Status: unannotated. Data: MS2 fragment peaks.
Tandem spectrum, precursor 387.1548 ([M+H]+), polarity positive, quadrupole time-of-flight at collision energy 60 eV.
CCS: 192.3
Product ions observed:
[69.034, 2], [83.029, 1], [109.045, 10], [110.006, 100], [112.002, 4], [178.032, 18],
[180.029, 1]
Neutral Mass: 386.1464
Precursor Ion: C21H24FN2O2S+
Fragments: 178.032 C9H8NOS+, 109.045 C7H6F+
Diagnostic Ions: 109.045 = fluorobenzyl
Formula: C21H23FN2O2S
Rdbe: 11
Groups: tertiary amine, benzene ring, thiophene, aryl fluoride
Smiles: Cc1oc(-c2cccs2)nc1CN(Cc1ccc(F)cc1)C1CCOCC1
